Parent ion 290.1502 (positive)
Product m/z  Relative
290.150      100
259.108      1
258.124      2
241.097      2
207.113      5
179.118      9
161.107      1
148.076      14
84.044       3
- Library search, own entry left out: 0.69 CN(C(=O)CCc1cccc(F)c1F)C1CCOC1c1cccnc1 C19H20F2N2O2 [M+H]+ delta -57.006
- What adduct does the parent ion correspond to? [M+H]+
- Formulas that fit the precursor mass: C15H19N3O3 (+1.0 ppm), C10H20ClN7O (+3.9 ppm), C9H20N7O2P (+4.5 ppm); 11 CHNOPSFCl formulas within 5 ppm
- Which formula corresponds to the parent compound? C15H19N3O3
- Annotate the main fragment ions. 207.113 C11H15N2O2+; 179.118 C10H15N2O+; 148.076 C9H10NO+
- What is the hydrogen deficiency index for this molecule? 8
- Can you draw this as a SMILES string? CN(C(=O)C1CCC(=O)N1)C1CCOC1c1cccnc1
- MS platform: Orbitrap ID-X
- Which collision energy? 20% (normalized)
